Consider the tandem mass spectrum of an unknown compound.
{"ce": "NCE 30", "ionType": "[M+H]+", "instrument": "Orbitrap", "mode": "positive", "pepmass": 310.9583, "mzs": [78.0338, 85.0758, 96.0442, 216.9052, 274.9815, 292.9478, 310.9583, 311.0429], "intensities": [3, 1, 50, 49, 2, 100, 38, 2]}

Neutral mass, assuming [M+H]+: 310.9583 - 1.0073 = 309.9510 Da.
The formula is C12H8BrClN2O (+0.6 ppm, RDBE 9).
What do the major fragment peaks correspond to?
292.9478 C12H7BrClN2+, loss of water (H2O)
216.9052 C7H3BrClO+, loss of C5H6N2
Substructure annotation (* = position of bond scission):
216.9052 *C(=O)c1cc(Br)ccc1Cl
The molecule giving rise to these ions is c1(NC(=O)c2cc(Br)ccc2Cl)ccccn1 (C12H8BrClN2O).
